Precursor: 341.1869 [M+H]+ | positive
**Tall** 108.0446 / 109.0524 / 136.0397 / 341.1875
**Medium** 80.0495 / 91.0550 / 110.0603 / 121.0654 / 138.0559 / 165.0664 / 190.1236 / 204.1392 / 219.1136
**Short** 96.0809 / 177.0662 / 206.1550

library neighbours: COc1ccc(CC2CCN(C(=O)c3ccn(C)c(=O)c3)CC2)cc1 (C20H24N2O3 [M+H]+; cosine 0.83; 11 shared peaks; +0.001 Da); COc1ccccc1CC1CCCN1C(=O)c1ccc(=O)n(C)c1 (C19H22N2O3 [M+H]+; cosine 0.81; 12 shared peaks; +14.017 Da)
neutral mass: 340.1787
candidate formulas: C12H26ClFN6O2 (+1.9 ppm), C20H24N2O3 (+2.7 ppm), C15H30F2N2S2 (-6.5 ppm), C13H21FN8O2 (+7.3 ppm); 42 CHNOPSFCl formulas within 10 ppm
formula: C20H24N2O3
fragments: 136.0397 C7H6NO2+; 109.0524 C6H7NO+; 108.0446 C6H6NO+
smiles: COc1ccccc1CC1CCN(C(=O)c2ccn(C)c(=O)c2)CC1
instrument: Bruker timsTOF Pro 2
collision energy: 40 eV
ccs: 185.2
